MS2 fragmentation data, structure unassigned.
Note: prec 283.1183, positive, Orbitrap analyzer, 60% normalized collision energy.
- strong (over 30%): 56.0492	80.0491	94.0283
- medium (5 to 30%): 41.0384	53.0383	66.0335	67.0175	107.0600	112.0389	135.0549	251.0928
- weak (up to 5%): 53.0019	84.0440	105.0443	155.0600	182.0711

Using [M+H]+, the arithmetic 283.1183 - 1.0073 gives 282.1110 Da for M.
14 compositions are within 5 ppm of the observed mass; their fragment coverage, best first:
C15H14N4O2 -2.3 ppm, 100%
C8H11FN10O +3.2 ppm, 90%
C10H14F4N4O +2.3 ppm, 81%
No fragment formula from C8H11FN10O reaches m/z 251.0928, yet C15H14N4O2 explains it as C14H11N4O+.
The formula C15H14N4O2 best accounts for the observed fragments, at -2.3 ppm and RDBE 11.
Going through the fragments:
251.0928 C14H11N4O+, loss of methanol (CH4O)
135.0549 C7H7N2O+, loss of C8H8N2O
107.0600 C6H7N2+, loss of C9H8N2O2
Substructure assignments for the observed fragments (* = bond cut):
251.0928 *c1ccccc1-c1noc(-c2cnc(C)nc2C)n1
107.0600 *c1cnc(C)nc1C
Output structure COc1ccccc1-c1noc(-c2cnc(C)nc2C)n1, formula C15H14N4O2.
